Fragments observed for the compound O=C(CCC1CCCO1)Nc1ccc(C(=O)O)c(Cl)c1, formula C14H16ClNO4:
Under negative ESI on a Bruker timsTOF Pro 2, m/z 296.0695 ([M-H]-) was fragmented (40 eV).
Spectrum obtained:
90.034:19[C6H4N-] 117.021:32 124.051:18 125.060:7[C7H9O2-] 126.011:100[C6H5ClN-] 131.038:5[C8H5NO-] 134.025:12[C7H4NO2-] 151.992:6[C7H3ClNO-] 170.002:13[C7H5ClNO2-] 216.102:26[C13H14NO2-] 222.070:9[C12H13ClNO-] 252.079:12[C13H15ClNO2-]
